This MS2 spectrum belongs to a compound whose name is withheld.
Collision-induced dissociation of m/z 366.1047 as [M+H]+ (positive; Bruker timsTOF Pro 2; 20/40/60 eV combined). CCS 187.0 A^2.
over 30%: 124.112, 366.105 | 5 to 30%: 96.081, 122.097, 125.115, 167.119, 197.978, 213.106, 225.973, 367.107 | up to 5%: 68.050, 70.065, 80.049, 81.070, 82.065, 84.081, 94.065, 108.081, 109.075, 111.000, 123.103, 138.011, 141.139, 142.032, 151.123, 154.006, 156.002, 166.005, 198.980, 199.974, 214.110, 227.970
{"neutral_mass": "365.0965", "precursor_ion": "C17H21ClN3O2S+", "fragments": "225.973 C9H5ClNO2S+; 213.106 C10H17N2OS+; 197.978 C8H5ClNOS+; 167.119 C9H15N2O+; 124.112 C8H14N+; 122.097 C8H12N+; 96.081 C6H10N+; 70.065 C4H8N+", "diagnostic_ions": "84.081 = tetrahydropyridinium (piperidine type)", "formula": "C17H20ClN3O2S", "rdbe": "9", "groups": "amide; tertiary amine; thioether; benzene ring; piperidine; aryl chloride", "smiles": "O=C(CSc1nc2cc(Cl)ccc2o1)NC1CCN(C2CC2)CC1", "name": "2-[(5-chloro-1,3-benzoxazol-2-yl)sulfanyl]-N-(1-cyclopropylpiperidin-4-yl)acetamide"}
